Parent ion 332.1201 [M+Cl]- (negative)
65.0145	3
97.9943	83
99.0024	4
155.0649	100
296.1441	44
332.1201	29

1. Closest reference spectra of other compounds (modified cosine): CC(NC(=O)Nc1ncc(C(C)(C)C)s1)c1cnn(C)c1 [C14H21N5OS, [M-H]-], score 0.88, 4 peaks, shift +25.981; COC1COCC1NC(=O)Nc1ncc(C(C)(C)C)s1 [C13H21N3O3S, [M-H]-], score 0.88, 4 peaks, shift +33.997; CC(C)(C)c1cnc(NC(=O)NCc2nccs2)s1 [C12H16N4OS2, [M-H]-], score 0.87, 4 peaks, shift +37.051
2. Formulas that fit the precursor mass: C13H25ClFNO3 (0.0 ppm), C14H23N3O2S (-1.3 ppm), C12H17F2N7 (-2.2 ppm), C15H24NO3P (+4.4 ppm); 10 CHNOPSFCl formulas within 5 ppm
3. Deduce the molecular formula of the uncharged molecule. C14H23N3O2S
4. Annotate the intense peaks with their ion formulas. 296.1441 C14H22N3O2S-, 155.0649 C7H11N2S-, 99.0024 C3H3N2S-, 97.9943 C3H2N2S-, 65.0145 C3HN2-
5. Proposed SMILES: CC(C)(C)c1cnc(NC(=O)NC2CC(O)C2(C)C)s1
6. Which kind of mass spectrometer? Orbitrap ID-X, MSn scans merged into one pseudo-MS2
7. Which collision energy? stepped or merged NCE 15/20/40/60
